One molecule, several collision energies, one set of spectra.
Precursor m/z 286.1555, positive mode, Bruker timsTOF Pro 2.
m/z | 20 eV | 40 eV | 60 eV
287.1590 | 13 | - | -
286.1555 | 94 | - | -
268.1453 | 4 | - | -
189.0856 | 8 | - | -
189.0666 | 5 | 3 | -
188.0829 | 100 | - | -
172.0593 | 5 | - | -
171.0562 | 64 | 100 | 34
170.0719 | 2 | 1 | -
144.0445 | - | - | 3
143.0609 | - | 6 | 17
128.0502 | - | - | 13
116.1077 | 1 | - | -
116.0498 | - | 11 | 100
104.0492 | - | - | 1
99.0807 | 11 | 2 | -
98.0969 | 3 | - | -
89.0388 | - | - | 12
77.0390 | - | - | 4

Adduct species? [M+H]+
Major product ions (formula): 188.0829 C10H10N3O+; 171.0562 C10H7N2O+; 143.0609 C9H7N2+; 128.0502 C9H6N+; 99.0807 C6H11O+
Assigned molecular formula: C16H19N3O2
SMILES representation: CC1(CNC(=O)c2c[nH]c(-c3ccccc3)n2)CCCO1
